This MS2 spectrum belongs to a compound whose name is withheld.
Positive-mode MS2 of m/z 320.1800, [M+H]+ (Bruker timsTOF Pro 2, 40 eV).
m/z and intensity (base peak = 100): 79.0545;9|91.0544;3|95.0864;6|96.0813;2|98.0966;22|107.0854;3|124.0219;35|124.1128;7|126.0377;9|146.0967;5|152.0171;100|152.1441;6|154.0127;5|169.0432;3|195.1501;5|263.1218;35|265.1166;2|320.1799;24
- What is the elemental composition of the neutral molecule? C17H25N3OS
- Enter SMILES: CCN1CCCC1C1CCCN1C(=O)c1cnc(C2CC2)s1
